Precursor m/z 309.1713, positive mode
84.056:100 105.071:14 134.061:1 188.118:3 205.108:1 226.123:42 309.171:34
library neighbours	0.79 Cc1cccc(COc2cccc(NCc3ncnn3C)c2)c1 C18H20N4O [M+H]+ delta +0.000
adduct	[M+H]+
formula	C18H20N4O
precursor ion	C18H21N4O+
smiles	Cc1ccccc1COc1cccc(NCc2nncn2C)c1
instrument	Bruker timsTOF Pro 2
collision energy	20 eV
ccs	168.5
